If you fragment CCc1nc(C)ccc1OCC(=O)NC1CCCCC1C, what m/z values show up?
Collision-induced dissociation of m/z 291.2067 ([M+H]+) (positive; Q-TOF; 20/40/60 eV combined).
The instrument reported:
Product m/z	int	annotation
291.207	75	C17H27N2O2+
138.092	100	C8H12NO+
136.076	5	C8H10NO+
123.068	27	C7H9NO+
95.073	5	C6H9N+
94.065	6	C6H8N+
